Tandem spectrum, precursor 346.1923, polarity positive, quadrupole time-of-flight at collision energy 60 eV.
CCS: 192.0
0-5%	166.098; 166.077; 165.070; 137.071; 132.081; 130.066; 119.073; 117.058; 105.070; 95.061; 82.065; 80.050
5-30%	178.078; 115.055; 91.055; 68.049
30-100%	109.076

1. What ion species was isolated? [M+H]+
2. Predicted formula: C22H23N3O
3. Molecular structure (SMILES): Cc1nn(C)cc1CC(=O)N1CCc2ccccc2C1c1ccccc1
